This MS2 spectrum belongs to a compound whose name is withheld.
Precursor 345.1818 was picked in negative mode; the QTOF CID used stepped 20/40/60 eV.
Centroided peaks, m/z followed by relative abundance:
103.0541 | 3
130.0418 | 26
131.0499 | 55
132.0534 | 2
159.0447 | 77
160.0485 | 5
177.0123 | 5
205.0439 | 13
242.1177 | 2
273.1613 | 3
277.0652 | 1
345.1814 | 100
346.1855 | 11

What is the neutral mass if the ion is [M-H]-? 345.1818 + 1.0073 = 346.1891 Da.
Taking C19H26N2O4 from the 39 candidates at 10 ppm (-0.5 ppm error, RDBE 8).
Peak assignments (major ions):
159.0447 C10H7O2-, loss of C9H18N2O2
131.0499 C9H7O-, loss of C10H18N2O3
130.0418 C9H6O-, loss of C10H19N2O3
103.0541 C8H7-, loss of C11H18N2O4
What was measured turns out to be CCOC(=O)N(C)C1CCN(C(=O)C2CCc3cccc(O)c32)CC1, i.e. C19H26N2O4.
